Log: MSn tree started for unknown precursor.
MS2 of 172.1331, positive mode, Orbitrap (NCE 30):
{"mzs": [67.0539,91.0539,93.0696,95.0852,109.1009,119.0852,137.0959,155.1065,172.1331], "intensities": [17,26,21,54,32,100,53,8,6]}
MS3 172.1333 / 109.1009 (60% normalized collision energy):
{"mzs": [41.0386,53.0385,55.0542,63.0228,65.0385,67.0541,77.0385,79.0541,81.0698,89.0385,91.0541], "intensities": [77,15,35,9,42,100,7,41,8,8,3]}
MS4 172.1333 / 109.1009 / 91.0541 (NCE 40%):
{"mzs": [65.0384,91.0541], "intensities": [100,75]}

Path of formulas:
C9H18NO2+, minus CH5NO2 gives C8H13+, minus CH6 gives C7H7+
{"adduct": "[M+H]+", "formula": "C9H17NO2", "smiles": "NC1CCCCC1CCC(=O)O", "name": "3-(2-aminocyclohexyl)propanoic acid"}
